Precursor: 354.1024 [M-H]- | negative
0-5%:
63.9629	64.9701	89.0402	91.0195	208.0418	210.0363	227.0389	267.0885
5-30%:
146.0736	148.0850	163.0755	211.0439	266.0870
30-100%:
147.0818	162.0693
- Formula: C16H21NO6S
- Report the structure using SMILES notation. CC1OCCN(S(=O)(=O)c2cccc3c2OC(C)(C)C3)C1C(=O)O
- MS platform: Bruker timsTOF Pro 2
- Energy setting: 40 eV
- Collision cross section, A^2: 177.2
